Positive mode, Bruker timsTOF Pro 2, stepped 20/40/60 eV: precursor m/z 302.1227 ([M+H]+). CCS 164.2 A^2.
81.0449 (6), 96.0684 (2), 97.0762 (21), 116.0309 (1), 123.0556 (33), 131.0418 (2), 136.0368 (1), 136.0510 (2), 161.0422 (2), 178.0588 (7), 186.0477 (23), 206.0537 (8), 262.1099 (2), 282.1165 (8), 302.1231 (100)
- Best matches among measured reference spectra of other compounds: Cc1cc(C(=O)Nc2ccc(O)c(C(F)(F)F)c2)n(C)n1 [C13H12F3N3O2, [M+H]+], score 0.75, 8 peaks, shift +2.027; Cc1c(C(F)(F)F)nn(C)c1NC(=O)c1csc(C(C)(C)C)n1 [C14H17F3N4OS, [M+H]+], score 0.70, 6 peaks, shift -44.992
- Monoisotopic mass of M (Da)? 301.1150
- Write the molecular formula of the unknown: C12H14F3N5O
- What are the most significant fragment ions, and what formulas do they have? 186.0477 C7H6F2N3O+; 123.0556 C6H7N2O+; 97.0762 C5H9N2+
- Contained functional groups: amide; pyrazole; trifluoromethyl
- Candidate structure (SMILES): Cc1cc(C(=O)Nc2c(C)c(C(F)(F)F)nn2C)n(C)n1
